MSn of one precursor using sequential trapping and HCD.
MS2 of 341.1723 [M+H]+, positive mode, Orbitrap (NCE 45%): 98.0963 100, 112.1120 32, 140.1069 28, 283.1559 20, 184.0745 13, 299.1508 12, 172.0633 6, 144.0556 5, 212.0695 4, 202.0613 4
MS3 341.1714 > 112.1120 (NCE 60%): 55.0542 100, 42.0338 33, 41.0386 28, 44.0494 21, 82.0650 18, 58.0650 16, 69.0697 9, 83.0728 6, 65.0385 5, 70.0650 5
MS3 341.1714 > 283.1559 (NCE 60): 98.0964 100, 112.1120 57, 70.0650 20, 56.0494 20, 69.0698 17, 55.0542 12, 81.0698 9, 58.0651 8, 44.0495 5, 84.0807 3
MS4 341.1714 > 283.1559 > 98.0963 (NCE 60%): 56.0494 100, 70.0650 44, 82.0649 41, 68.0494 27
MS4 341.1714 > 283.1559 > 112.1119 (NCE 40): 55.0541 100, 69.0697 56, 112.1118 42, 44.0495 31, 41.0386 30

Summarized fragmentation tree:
C17H21N6O2+ -(C10H7N5O2)-> C7H14N+
C17H21N6O2+ -(CH2N2O)-> C16H19N4O+ -(C10H7N3O)-> C6H12N+
C17H21N6O2+ -(CH2N2O)-> C16H19N4O+ -(C9H5N3O)-> C7H14N+
{"formula": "C17H20N6O2", "smiles": "N1(C(=O)Cn2c(-c3nonc3N)nc3ccccc32)CCCC(C)C1"}
